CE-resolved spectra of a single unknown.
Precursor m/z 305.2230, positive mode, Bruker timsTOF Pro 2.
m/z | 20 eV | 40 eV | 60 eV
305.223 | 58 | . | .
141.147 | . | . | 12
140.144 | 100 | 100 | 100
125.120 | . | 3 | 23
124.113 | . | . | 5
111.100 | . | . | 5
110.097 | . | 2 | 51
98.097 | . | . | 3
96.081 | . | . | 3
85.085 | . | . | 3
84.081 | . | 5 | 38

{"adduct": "[M+H]+", "fragments": "140.144 C9H18N+, 125.120 C8H15N+, 110.097 C7H12N+, 84.081 C5H10N+", "formula": "C18H28N2O2", "smiles": "CC(C)C(C(=O)NCc1cccc(CO)c1)N1CCCCC1"}
